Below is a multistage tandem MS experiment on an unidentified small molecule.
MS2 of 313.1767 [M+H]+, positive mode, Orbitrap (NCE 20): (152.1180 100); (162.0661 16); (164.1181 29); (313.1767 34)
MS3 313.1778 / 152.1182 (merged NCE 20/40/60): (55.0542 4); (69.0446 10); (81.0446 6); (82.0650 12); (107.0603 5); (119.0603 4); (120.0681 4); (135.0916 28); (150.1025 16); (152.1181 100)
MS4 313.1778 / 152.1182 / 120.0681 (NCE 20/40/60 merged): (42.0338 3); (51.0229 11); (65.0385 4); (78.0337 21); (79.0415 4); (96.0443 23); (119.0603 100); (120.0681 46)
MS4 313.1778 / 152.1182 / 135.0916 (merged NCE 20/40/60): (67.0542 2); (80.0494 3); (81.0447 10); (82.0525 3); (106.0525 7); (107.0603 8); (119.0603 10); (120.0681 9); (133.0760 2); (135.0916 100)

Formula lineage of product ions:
C16H21N6O+, minus C8H7N3O gives C8H14N3+, minus CH6N gives C7H8N2+
C16H21N6O+, minus C8H7N3O gives C8H14N3+, minus H3N gives C8H11N2+
Q: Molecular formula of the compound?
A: C16H20N6O
Q: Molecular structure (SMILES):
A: c1cc(OC)nc2nc(CN3CCC(c4ncc[nH]4)CC3)[nH]c12
